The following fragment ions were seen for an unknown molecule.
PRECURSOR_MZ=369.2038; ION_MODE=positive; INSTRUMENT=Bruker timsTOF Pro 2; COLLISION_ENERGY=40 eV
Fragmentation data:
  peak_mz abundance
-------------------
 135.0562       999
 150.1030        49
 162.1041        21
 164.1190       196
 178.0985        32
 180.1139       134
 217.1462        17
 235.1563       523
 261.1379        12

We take [M+H]+, so the intact neutral weighs 369.2038 - 1.0073 = 368.1965 Da.
Elemental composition C19H24N6O2 (+1.2 ppm, RDBE 11), picked from 54 formulas within 10 ppm.
The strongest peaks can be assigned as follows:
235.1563 C12H19N4O+, loss of C7H6N2O
180.1139 C9H14N3O+, loss of C10H11N3O
178.0985 C9H12N3O+, loss of C10H13N3O
164.1190 C9H14N3+, loss of C10H11N3O2
150.1030 C8H12N3+, loss of C11H13N3O2
135.0562 C7H7N2O+, loss of C12H18N4O
The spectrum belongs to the C19H24N6O2 compound Cc1cc(NC(=O)N2CCOC(c3ccnc(N4CCCC4)n3)C2)ccn1.
